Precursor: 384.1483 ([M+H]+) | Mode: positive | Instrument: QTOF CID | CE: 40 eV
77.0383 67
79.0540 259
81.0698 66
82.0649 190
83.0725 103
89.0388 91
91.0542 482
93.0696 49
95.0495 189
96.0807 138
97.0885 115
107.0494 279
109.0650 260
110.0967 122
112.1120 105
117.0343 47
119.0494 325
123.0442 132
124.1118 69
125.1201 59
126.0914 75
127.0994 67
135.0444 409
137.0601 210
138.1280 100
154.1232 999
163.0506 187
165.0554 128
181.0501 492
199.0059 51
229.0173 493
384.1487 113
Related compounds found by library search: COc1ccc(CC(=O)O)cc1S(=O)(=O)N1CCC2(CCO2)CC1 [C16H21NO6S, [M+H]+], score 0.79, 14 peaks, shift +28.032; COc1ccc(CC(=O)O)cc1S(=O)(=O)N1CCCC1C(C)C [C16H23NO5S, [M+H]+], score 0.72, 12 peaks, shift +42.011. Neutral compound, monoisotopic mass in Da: 383.1403. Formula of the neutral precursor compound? C18H25NO6S. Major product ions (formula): 229.0173 C9H9O5S+; 154.1232 C9H16NO+; 135.0444 C8H7O2+; 119.0494 C8H7O+; 91.0542 C7H7+. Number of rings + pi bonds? 7. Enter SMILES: COc1ccc(CC(=O)O)cc1S(=O)(=O)N1CCC2(CCOCC2)CC1. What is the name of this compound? 2-(4-methoxy-3-{3-oxa-9-azaspiro[5.5]undecane-9-sulfonyl}phenyl)acetic acid.
